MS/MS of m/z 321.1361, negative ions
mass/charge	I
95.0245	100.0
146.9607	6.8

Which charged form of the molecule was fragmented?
[M-H]-
Monoisotopic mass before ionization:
322.1430
Assigned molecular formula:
C18H18N4O2
Calc. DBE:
12
Resolved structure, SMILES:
O=C(Cc1c[nH]c2ccccc12)N1CCC(Oc2cnccn2)C1
Which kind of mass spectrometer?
Orbitrap ID-X
Energy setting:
NCE 60
